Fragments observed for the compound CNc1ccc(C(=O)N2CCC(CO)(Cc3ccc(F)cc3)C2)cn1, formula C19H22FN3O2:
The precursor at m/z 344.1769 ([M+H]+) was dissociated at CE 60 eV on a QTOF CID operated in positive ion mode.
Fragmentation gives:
106.0297 172
107.0615 223
108.0691 169
109.0459 161 C7H6F+
135.0561 258
137.0718 999
164.0826 393
218.1299 597
Collision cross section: 180.0
